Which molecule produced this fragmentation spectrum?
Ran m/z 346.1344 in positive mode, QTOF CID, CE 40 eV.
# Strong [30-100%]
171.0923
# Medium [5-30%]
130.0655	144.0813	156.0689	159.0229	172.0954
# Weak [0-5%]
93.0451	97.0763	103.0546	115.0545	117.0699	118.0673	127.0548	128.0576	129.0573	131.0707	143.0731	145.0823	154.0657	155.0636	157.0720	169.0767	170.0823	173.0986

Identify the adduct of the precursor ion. [M+H]+
Monoisotopic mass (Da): 345.1259
Give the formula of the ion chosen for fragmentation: C16H20N5O2S+
Fragment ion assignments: 171.0923 C11H11N2+, 156.0689 C10H8N2+, 154.0657 C11H8N+, 103.0546 C8H7+
Which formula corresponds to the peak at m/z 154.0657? C11H8N+
Loss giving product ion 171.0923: C5H9N3O2S
Give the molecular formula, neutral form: C16H19N5O2S
Functional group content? sulfonamide; benzene ring; pyrazole
Identify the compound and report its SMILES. C(C)n1cc(S(=O)(=O)NC(C)c2cccc(-n3cccn3)c2)cn1
